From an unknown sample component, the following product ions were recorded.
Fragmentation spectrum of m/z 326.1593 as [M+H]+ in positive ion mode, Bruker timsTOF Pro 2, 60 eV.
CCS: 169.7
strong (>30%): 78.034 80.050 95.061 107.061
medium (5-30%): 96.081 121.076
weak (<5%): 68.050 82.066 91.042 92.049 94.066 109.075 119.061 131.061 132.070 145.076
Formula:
C15H18F3N5
Propose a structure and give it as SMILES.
Nc1cc(CN2CCCC(n3ccc(C(F)(F)F)n3)C2)ccn1
